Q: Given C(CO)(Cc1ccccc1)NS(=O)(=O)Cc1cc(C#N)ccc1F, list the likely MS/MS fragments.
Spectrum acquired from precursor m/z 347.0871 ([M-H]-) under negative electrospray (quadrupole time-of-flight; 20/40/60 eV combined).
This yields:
63.9632|0.025 = O2S- / 102.0362|0.067 / 117.0460|0.694 / 118.0663|0.078 = C8H8N- / 132.0814|0.038 = C9H10N- / 141.0456|0.195 / 144.0455|0.031 / 145.0407|0.849 / 193.0078|0.150 = C8H5N2O2S- / 249.1041|0.091 / 263.1188|0.030 / 279.1141|1.000 / 327.0796|0.024 = C17H15N2O3S-
CCS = 177.6
